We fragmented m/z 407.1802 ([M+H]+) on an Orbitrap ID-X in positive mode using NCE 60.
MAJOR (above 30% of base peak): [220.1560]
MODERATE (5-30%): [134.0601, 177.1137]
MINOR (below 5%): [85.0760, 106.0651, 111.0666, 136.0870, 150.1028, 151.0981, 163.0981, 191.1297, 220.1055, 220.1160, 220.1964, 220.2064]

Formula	C19H21F3N6O
Name	4-{3-METHYL-2H,3H-IMIDAZO[1,2-C]PYRIMIDIN-7-YL}-N-[4-(TRIFLUOROMETHYL)PHENYL]PIPERAZINE-1-CARBOXAMIDE
Smiles	CC1CN=C2C=C(N3CCN(C(=O)Nc4ccc(C(F)(F)F)cc4)CC3)N=CN21
